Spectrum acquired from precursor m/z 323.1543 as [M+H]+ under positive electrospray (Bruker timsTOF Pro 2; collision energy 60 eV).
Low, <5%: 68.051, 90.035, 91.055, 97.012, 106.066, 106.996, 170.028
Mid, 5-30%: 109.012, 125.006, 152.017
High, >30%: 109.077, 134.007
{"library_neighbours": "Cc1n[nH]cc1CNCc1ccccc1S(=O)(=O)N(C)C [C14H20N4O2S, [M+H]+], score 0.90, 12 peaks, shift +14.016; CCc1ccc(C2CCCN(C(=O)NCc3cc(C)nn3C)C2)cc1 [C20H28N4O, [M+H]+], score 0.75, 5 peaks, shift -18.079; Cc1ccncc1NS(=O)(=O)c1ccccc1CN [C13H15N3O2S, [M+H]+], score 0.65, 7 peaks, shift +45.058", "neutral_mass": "322.1463", "formula": "C15H22N4O2S", "fragments": "152.017 C7H6NOS+, 134.007 C7H4NS+, 125.006 C6H5OS+, 109.077 C6H9N2+, 109.012 C6H5S+, 106.066 C7H8N+, 97.012 C5H5S+, 90.035 C6H4N+", "smiles": "Cc1n[nH]c(C)c1CNCc1ccccc1S(=O)(=O)N(C)C"}
